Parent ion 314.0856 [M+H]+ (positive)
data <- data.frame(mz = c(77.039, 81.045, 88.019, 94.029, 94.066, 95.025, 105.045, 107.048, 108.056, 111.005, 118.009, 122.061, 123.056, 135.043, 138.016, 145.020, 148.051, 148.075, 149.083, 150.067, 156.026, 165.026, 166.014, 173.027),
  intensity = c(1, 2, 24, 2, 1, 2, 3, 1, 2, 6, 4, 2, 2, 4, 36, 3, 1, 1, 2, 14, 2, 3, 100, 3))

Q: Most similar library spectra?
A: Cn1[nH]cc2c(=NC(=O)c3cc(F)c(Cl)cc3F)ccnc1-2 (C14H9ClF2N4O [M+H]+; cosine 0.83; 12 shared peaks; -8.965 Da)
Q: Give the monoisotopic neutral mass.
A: 313.0775
Q: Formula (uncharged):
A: C15H9F2N5O
Q: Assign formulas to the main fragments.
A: 138.016 C7H2F2N+, 118.009 C7HFN+, 111.005 C6HF2+
Q: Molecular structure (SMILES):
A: Cn1[nH]cc2c(=NC(=O)c3c(F)cc(C#N)cc3F)ccnc1-2
Q: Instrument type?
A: Bruker timsTOF Pro 2
Q: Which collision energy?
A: 60 eV
Q: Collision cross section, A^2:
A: 172.3
